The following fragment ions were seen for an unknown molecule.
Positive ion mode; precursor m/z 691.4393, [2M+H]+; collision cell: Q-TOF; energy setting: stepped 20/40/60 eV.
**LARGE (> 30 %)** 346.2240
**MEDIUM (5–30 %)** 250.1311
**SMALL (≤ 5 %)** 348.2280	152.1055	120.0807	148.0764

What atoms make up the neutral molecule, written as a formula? C18H27N5O2. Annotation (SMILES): COCCn1nnc2c1CC(c1nc(C(C)(C)C3CCC3)no1)CC2.
